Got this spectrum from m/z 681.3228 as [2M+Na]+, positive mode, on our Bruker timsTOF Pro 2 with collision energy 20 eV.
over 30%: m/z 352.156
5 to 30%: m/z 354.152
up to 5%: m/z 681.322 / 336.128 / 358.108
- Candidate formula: C16H27NO4S
- Write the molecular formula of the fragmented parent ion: C32H54N2NaO8S2+
- Fragment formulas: 352.156 C16H27NNaO4S+
